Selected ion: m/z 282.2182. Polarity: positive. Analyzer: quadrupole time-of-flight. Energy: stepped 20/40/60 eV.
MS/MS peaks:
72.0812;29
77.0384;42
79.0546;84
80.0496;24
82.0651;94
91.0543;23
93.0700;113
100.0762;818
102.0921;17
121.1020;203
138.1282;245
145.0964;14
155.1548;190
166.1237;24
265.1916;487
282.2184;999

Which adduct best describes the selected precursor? [M+H]+. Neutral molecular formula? C15H27N3O2. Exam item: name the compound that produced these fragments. (2R,3S)-N-{3-aminobicyclo[3.3.1]nonan-9-yl}-2-methylmorpholine-3-carboxamide. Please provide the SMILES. CC1OCCNC1C(=O)NC1C2CCCC1CC(N)C2.
